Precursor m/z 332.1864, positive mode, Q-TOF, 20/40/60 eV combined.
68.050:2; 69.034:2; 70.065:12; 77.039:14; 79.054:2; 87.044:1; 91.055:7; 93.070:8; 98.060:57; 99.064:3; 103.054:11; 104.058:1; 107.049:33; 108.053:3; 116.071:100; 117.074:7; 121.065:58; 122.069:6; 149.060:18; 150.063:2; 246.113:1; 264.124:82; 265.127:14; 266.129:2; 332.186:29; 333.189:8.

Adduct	[M+H]+
Neutral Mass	331.1784
Formula	C19H25NO4
Precursor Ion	C19H26NO4+
Diagnostic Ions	91.055 = benzyl/tropylium; 77.039 = phenyl; 70.065 = pyrrolinium (proline/pyrrolidine immonium)
Rdbe	8
Smiles	O=C(O)C1CCN(C(=O)CCc2cccc(OC3CCCC3)c2)C1
